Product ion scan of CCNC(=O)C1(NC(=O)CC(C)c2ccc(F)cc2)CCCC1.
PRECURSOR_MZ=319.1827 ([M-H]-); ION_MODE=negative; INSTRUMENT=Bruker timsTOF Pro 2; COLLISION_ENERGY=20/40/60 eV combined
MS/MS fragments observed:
110.0619: 77
138.0927: 63 <C8H12NO->
155.1192: 999 <C8H15N2O->
319.1836: 887 <C18H24FN2O2->
